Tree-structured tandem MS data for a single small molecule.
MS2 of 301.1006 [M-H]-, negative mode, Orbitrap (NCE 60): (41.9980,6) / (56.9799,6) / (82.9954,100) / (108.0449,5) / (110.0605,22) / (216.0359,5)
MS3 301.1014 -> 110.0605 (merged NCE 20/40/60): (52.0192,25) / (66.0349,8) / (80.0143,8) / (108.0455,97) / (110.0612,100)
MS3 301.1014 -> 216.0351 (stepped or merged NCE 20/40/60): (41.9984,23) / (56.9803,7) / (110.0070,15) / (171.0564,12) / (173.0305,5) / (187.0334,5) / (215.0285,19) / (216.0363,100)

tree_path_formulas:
C16H17N2O2S- -(C10H9NOS)-> C6H8NO-
C16H17N2O2S- -(C5H9O)-> C11H8N2OS-
FORMULA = C16H18N2O2S
SMILES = O=C(NC(c1cccnc1)C1CCOCC1)c1ccsc1
